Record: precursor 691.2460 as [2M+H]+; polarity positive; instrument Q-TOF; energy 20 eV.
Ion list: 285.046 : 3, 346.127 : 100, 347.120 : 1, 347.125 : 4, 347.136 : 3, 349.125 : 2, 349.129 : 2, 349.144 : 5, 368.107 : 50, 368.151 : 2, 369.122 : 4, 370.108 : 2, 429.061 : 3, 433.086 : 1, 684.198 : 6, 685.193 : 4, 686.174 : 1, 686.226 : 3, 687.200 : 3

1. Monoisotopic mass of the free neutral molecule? 345.1188
2. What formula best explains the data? C16H18F3NO4
3. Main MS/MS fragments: 346.127 C16H19F3NO4+
